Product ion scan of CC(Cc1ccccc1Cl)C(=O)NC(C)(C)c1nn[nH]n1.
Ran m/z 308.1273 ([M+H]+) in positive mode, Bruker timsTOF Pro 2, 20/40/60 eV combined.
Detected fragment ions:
308.1284: 2 C14H19ClN5O+
198.0688: 5 C10H13ClNO+
181.0426: 3 C10H10ClO+
153.0475: 29 C9H10Cl+
128.0938: 13 C4H10N5+
125.0164: 100 C7H6Cl+
111.0674: 10 C4H7N4+
89.0396: 3 C7H5+
83.0614: 2
Collision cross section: 165.0
